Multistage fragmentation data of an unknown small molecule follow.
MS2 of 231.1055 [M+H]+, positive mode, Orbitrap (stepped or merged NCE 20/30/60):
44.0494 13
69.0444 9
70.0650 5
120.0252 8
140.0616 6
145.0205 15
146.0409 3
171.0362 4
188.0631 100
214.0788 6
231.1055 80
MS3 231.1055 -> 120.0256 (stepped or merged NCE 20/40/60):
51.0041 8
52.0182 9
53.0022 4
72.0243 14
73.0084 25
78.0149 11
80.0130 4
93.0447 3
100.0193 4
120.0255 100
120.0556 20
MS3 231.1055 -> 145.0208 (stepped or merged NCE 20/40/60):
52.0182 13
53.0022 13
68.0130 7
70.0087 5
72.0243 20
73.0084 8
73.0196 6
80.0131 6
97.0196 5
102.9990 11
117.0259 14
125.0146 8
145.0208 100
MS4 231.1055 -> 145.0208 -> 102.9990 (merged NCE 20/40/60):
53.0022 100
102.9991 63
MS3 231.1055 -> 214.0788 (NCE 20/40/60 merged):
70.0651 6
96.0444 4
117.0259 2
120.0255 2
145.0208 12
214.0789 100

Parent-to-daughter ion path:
C9H13F2N4O+ -(C4H10N2)-> C5H3F2N2O+ -(CH2N2)-> C4HF2O+
C9H13F2N4O+ -(H3N)-> C9H10F2N3O+
Which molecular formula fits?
C9H12F2N4O
What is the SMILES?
O=c1cc(C(F)F)[nH]c(N2CCNCC2)n1
